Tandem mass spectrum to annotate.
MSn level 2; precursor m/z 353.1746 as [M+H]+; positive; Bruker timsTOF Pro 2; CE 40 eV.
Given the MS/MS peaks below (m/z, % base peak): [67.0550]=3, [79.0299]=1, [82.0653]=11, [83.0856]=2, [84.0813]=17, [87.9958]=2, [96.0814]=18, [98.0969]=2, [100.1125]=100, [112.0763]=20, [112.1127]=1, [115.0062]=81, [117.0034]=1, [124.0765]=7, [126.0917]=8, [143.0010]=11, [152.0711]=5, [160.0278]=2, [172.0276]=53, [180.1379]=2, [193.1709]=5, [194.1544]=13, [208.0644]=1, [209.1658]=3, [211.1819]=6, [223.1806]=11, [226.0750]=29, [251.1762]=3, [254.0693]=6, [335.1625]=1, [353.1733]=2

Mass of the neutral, [M+H]+ basis: 353.1746 - 1.0073 = 352.1673 Da
With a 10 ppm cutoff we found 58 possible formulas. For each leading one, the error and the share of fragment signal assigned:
C13H26FN4O4P -0.7 ppm, 87%
C17H25ClN4O2 +2.0 ppm, 94%
C16H25N4O3P +2.5 ppm, 94%
Candidates C17H25ClN4O2 and C16H25N4O3P share identical fragment coverage; final call C17H25ClN4O2 (+2.0 ppm, RDBE 7).
Breaking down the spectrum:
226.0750 C10H13ClN3O+, loss of C7H13NO
172.0276 C6H7ClN3O+, loss of C11H19NO
115.0062 C4H4ClN2+, loss of C13H22N2O2
112.0763 C6H10NO+, loss of C11H16ClN3O
100.1125 C6H14N+, loss of C11H12ClN3O2
96.0814 C6H10N+, loss of C11H16ClN3O2
84.0813 C5H10N+, loss of C12H16ClN3O2; tetrahydropyridinium (piperidine type)
Here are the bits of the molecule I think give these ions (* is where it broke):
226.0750 *C1CCN(C(=O)Cn2cc(Cl)cn2)CC1
115.0062 *Cn1cc(Cl)cn1
100.1125 *N1CCCC(C)C1
96.0814 *N1CCCC(C)C1
The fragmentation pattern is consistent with CC1CCCN(C(=O)C2CCN(C(=O)Cn3cc(Cl)cn3)CC2)C1, formula C17H25ClN4O2.
Isomers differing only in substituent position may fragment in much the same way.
